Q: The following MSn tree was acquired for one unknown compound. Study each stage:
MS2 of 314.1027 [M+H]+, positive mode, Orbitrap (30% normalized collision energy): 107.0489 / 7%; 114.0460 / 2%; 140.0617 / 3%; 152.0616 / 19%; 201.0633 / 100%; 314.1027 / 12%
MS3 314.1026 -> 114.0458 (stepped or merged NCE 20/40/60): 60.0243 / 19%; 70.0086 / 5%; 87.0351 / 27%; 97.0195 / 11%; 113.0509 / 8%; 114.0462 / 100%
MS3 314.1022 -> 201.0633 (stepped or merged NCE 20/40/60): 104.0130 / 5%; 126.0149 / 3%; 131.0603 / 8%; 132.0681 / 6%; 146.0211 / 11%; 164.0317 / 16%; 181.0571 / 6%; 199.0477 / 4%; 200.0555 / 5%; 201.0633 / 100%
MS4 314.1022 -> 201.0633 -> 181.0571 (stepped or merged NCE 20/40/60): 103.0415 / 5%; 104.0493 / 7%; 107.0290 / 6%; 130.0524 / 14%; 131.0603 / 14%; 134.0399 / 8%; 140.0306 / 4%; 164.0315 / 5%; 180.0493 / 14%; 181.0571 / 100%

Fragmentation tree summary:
C13H12F4N5+ -(C9H7F3N2)-> C4H5FN3+
C13H12F4N5+ -(C4H4FN3)-> C9H8F3N2+ -(FH)-> C9H7F2N2+
From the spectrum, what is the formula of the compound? C13H11F4N5
Structure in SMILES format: Fc1cncnc1NC1CN(c2cc(C(F)(F)F)ccn2)C1
